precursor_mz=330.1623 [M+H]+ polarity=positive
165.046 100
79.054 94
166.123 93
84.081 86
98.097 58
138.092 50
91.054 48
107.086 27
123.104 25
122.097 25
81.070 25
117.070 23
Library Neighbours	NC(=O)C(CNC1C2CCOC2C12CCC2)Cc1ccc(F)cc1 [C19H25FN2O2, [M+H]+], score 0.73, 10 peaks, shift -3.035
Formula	C18H20FN3O2
Fragments	165.046 C8H6FN2O+, 138.092 C8H12NO+, 98.097 C6H12N+, 84.081 C5H10N+, 79.054 C6H7+
Smiles	Fc1cccc(-c2nnc(CNC3C4CCOC4C34CCC4)o2)c1
Instrument	Bruker timsTOF Pro 2
Collision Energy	40 eV
Ccs	182.5
